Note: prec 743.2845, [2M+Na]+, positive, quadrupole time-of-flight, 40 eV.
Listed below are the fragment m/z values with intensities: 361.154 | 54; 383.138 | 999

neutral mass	360.1474
formula	C22H20N2O3
